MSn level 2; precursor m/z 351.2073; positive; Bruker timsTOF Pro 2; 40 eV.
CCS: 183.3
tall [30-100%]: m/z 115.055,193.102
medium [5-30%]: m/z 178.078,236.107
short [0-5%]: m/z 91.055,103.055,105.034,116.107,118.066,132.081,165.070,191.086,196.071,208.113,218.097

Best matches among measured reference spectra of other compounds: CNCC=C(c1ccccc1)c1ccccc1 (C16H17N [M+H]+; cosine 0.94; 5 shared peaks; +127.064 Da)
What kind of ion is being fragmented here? [M+H]+
Theoretical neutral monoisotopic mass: 350.1994
Formulas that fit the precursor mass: C16H32Cl2N4 (-1.1 ppm), C22H26N2O2 (+1.7 ppm), C17H32FO4P (-6.3 ppm); 35 CHNOPSFCl formulas within 10 ppm
Elemental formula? C22H26N2O2
Fragment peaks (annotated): 193.102 C15H13+; 178.078 C14H10+; 115.055 C9H7+
What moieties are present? urea; benzene ring
Suggested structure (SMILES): O=C(NCCC1CCOC1)N1Cc2ccccc2CC1c1ccccc1
Best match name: N-[2-(oxolan-3-yl)ethyl]-3-phenyl-1,2,3,4-tetrahydroisoquinoline-2-carboxamide
